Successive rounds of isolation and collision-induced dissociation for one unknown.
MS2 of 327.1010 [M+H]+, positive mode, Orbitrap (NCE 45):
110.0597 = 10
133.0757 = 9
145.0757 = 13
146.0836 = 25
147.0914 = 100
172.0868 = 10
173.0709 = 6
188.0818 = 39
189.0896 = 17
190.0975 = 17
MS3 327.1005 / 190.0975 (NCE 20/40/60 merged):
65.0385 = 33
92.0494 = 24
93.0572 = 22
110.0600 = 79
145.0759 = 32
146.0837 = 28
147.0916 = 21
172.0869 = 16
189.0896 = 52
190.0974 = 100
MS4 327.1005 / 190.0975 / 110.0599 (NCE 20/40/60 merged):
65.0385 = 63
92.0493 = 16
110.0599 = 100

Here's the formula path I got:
C17H16ClN4O+, minus C7H4ClN gives C10H12N3O+
Q: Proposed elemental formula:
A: C17H15ClN4O
Q: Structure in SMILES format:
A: Cc1ccc2nc(C)c(C(=O)NN=Cc3cccc(Cl)c3)n2c1
